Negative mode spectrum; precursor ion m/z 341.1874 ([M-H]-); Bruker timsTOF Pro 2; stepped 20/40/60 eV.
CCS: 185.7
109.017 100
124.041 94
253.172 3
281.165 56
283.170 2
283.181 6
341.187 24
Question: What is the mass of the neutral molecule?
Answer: 342.1943
Question: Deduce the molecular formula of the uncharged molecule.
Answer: C20H26N2O3
Question: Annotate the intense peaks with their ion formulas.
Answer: 281.165 C18H21N2O-, 124.041 C6H6NO2-, 109.017 C5H3NO2-
Question: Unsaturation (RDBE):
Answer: 9
Question: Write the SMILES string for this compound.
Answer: COc1ncccc1OCC(=O)Nc1c(C(C)C)cccc1C(C)C
Question: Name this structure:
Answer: N-[2,6-bis(propan-2-yl)phenyl]-2-[(2-methoxypyridin-3-yl)oxy]acetamide
